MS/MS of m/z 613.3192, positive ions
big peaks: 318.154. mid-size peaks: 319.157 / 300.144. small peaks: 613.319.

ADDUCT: [2M+Na]+
FORMULA: C13H21N5O3
INSTRUMENT: Bruker timsTOF Pro 2
COLLISION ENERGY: 20/40/60 eV combined
CCS: 245.1
